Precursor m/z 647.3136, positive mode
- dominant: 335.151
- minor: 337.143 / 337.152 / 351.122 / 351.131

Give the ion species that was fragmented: [2M+Na]+
Assigned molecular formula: C14H24N4O2S
Determine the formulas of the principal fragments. 335.151 C14H24N4NaO2S+
Equivalents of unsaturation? 5
Which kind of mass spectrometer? Bruker timsTOF Pro 2
CE: 20 eV
CCS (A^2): 249.3
